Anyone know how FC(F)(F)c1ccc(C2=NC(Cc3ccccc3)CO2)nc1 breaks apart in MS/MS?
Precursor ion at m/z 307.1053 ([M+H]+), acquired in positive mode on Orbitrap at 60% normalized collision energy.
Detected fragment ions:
Product m/z,Abund,Ion
91.0541,100,C7H7+
117.0698,56,C9H9+
115.0542,24,C9H7+
164.0318,19,
173.0323,12,C7H4F3N2+
105.0698,9,C8H9+
65.0385,2,
